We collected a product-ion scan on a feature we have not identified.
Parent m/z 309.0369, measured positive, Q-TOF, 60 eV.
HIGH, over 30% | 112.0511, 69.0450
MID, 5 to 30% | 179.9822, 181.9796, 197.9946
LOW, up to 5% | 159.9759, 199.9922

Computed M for [M+H]+: 309.0369 - 1.0073 = 308.0296
85 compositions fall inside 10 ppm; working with C10H8ClF3N4O2 (+2.7 ppm; RDBE 7).
Subformula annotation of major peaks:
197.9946 C6H4ClF3NO+, loss of C4H5N3O
179.9822 C6H2ClF3N+, loss of C4H7N3O2
159.9759 C6HClF2N+, loss of C4H8FN3O2
112.0511 C4H6N3O+, loss of C6H3ClF3NO
For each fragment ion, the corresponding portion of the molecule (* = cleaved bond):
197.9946 *n1cc(C(F)(F)F)cc(Cl)c1=O
112.0511 *Cc1nn(C)c(=O)[nH]1
All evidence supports C10H8ClF3N4O2 with the connectivity Cn1nc(Cn2cc(C(F)(F)F)cc(Cl)c2=O)[nH]c1=O.
